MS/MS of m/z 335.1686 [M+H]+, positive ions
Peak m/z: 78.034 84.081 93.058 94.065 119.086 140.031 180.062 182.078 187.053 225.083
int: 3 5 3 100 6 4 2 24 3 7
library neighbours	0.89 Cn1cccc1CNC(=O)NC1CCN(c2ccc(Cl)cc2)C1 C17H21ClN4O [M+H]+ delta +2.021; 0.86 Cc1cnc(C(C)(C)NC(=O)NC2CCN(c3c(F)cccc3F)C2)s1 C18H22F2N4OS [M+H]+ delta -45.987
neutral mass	334.1605
formula	C17H20F2N4O
smiles	Cn1ccc(CNC(=O)NC2CCN(c3ccc(F)cc3F)C2)c1
instrument	Bruker timsTOF Pro 2
collision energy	40 eV
ccs	178.2
